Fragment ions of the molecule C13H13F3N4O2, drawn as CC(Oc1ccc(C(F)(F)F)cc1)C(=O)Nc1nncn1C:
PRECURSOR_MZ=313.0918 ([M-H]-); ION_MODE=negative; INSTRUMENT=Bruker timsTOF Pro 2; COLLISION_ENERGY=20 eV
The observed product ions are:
313.0926 361 C13H12F3N4O2-
256.0464 65
241.0709 743 C10H8F3N4-
214.0488 70 C10H7F3NO-
161.0215 999 C7H4F3O-
151.0620 42 C6H7N4O-
98.0364 55
CCS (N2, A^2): 169.8
